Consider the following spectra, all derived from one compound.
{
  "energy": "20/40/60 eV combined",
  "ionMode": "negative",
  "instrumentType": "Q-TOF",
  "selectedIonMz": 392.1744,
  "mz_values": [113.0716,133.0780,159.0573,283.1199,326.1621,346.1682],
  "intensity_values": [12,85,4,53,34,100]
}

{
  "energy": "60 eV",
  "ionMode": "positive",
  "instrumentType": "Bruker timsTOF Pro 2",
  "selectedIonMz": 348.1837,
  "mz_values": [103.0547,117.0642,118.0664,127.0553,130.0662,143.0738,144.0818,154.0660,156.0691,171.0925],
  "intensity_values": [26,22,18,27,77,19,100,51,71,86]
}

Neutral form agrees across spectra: 347.1762 from 392.1744 as [M+HCOO]-, 347.1764 from 348.1837 as [M+H]+.
Q: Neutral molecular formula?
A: C17H22FN5O2
Q: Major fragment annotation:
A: from the [M+HCOO]- precursor, 346.1682 C17H21FN5O2-, 326.1621 C17H20N5O2-, 283.1199 C15H15N4O2-, 133.0780 C5H10FN2O-, 113.0716 C5H9N2O-
Q: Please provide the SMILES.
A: Cc1ccn(-c2ccccc2CNC(=O)NC(C)C(=O)NCCF)n1
